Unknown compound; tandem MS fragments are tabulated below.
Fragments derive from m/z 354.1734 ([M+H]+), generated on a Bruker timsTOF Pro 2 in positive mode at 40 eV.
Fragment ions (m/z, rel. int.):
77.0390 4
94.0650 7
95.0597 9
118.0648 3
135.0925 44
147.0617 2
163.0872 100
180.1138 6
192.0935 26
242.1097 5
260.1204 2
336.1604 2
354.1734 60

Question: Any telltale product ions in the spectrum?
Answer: 77.0390 = phenyl
Question: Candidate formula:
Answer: C19H20FN5O
Question: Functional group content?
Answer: amide, benzene ring, imidazole, pyrazole, aryl fluoride
Question: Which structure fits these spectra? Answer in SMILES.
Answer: Cc1n[nH]c(NC(=O)C2CCn3c(cnc3C)C2)c1-c1ccc(F)cc1
